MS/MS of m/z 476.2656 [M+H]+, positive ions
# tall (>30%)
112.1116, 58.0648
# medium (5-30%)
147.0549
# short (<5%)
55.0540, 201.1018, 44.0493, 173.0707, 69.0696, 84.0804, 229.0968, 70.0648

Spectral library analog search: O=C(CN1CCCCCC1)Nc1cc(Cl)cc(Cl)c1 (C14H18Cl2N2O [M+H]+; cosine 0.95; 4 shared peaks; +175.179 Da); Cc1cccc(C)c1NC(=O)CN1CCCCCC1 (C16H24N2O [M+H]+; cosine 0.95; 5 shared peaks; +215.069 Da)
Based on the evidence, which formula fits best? C27H33N5O3
What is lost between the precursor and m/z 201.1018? C15H21N3O2
Note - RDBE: 14
Deduced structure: c1c(NC(=O)CN2CCCCCC2)cccc1NC(=O)C1CCN(c2nc3ccccc3o2)CC1
Instrument: Orbitrap ID-X
Collision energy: 60% (normalized)
